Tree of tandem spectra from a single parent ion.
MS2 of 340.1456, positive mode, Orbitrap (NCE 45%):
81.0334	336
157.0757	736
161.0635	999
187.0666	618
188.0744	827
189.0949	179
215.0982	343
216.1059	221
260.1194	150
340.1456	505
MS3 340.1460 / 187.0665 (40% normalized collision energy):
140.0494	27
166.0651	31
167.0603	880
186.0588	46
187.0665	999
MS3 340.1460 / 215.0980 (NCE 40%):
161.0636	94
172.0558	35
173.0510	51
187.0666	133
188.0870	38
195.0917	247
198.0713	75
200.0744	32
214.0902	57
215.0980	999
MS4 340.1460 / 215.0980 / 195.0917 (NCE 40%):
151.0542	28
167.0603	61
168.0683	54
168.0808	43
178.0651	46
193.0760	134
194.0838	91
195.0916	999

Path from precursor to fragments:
C19H19FN3O2+, minus C8H11NO2 gives C11H8FN2+
C19H19FN3O2+, minus C6H7NO2 gives C13H12FN2+, minus FH gives C13H11N2+
1. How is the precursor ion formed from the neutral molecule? [M+H]+
2. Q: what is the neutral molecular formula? C19H18FN3O2
3. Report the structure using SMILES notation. O=C(NCc1ccco1)C1CCCN1c1ccnc2c(F)cccc12
